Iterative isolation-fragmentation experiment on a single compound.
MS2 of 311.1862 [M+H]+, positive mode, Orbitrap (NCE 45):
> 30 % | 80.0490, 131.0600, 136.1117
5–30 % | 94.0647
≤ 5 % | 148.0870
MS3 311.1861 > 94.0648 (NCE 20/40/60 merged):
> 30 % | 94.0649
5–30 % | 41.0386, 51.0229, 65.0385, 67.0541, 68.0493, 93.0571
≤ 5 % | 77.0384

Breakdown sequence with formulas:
C18H23N4O+ -(C12H15N3O)-> C6H8N+
{"formula": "C18H22N4O", "smiles": "CC(C)CC(C(=O)NCc1nc2ccccc2[nH]1)n1cccc1", "name": "N-(1H-benzimidazol-2-ylmethyl)-4-methyl-2-(1H-pyrrol-1-yl)pentanamide"}
